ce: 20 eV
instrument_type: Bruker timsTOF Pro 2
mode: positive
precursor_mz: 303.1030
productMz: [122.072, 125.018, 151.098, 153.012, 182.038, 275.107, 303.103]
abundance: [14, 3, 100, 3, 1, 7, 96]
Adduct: [M+H]+
Neutral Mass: 302.0950
Precursor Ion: C13H15N6OS+
Fragments: 275.107 C12H15N6S+, 153.012 C6H5N2OS+, 151.098 C7H11N4+, 125.018 C5H5N2S+, 122.072 C6H8N3+
Neutral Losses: CO (carbon monoxide) to 275.107
Formula: C13H14N6OS
Groups: secondary amine, thiophene
Smiles: c1csc(-c2noc(CNC3CCc4ncnn4C3)n2)c1
